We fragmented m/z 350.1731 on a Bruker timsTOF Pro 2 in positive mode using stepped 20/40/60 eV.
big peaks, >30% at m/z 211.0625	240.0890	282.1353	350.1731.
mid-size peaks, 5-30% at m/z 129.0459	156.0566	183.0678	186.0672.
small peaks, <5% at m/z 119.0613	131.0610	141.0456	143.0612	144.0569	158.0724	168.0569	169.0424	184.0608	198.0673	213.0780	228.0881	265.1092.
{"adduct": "[M+H]+", "formula": "C18H19N7O", "smiles": "N(CC(C)Cn1ccnc1)c1nc2c(cnn2-c2ccccc2)c(=O)[nH]1"}
